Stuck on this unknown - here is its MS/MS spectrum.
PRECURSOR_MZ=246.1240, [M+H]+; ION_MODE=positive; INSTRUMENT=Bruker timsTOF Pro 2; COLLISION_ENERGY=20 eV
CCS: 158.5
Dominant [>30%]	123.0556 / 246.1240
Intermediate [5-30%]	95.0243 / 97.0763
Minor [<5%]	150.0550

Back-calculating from [M+H]+, 246.1240 - 1.0073 yields a neutral mass of 245.1167 Da.
Accurate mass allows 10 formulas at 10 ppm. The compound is C13H15N3O2 (+1.2 ppm, 8 rings plus double bonds).
Top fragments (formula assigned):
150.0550 C8H8NO2+, loss of C5H8N2
123.0556 C6H7N2O+, loss of C7H9NO
97.0763 C5H9N2+, loss of C8H7NO2
95.0243 C4H3N2O+, loss of C9H13NO
Assigned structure CCn1cc(C(=O)Nc2ccc(C)c(O)c2)cn1; molecular formula C13H15N3O2.
